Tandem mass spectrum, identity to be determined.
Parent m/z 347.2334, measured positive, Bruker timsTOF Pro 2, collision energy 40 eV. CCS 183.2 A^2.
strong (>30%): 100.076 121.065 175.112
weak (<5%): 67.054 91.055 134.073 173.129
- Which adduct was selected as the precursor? [M+H]+
- Write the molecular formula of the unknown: C20H30N2O3
- Proposed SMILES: COc1ccc(C2(NC(=O)C(C)CN3CCOCC3)CCCC2)cc1
- Compound: N-[1-(4-methoxyphenyl)cyclopentyl]-2-methyl-3-(morpholin-4-yl)propanamide
